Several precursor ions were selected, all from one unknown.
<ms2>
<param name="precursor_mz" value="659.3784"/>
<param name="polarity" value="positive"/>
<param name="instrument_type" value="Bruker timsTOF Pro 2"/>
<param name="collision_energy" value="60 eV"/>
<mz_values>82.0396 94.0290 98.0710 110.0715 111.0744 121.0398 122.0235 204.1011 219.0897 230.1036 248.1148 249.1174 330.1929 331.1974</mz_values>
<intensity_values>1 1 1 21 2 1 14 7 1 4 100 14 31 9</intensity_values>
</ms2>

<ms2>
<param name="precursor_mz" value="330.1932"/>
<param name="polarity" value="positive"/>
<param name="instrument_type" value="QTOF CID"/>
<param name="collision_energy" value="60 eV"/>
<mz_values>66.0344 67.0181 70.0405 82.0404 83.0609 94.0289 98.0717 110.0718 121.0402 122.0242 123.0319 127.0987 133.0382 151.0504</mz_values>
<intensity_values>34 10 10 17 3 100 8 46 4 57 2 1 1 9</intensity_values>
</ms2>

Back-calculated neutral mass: 329.1856 from 659.3784 as [2M+H]+; 329.1859 from 330.1932 as [M+H]+.
Question: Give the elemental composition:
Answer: C17H23N5O2
Question: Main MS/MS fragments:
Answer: from the [2M+H]+ precursor, 330.1929 C17H24N5O2+; 248.1148 C11H14N5O2+; 204.1011 C12H14NO2+; 122.0235 C6H4NO2+; 110.0715 C5H8N3+
Question: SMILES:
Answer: CCn1cnnc1CNC(=O)c1ccnc(OC2CCCCC2)c1
